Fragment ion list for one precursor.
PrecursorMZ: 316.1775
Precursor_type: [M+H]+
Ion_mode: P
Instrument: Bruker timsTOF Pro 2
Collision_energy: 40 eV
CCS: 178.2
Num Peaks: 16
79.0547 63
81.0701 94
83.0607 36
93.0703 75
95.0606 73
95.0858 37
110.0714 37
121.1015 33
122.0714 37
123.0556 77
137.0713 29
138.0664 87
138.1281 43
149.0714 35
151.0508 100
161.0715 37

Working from [M+H]+: M = 316.1775 - 1.0073 = 315.1702 Da.
For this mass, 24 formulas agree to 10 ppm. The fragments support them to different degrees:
C13H22FN5O3 -1.4 ppm, 96%
C16H21N5O2 +2.2 ppm, 100%
C14H26N3O3P -3.0 ppm, 96%
C11H22ClN9 +4.9 ppm, 100%
Explained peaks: C16H21N5O2 ties C11H22ClN9. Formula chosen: C16H21N5O2 (+2.2 ppm, RDBE 9).
Interpreting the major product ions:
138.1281 C9H16N+, loss of C7H6N4O2
121.1015 C9H13+, loss of C7H9N5O2
95.0858 C7H11+, loss of C9H11N5O2
93.0703 C7H9+, loss of C9H13N5O2
81.0701 C6H9+, loss of C10H13N5O2
79.0547 C6H7+, loss of C10H15N5O2
Possible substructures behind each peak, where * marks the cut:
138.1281 *NC(C)C1CC2CCC1C2
121.1015 *C(C)C1CC2CCC1C2
95.0858 *C1CC2CCC1C2
93.0703 *C1CC2CCC1C2
Thus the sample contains N-(1-{bicyclo[2.2.1]heptan-2-yl}ethyl)-6-methyl-4-oxo-4H,5H-[1,2,3]triazolo[1,5-a]pyrazine-3-carboxamide (C16H21N5O2), drawn as Cc1cn2nnc(C(=O)NC(C)C3CC4CCC3C4)c2c(=O)[nH]1.
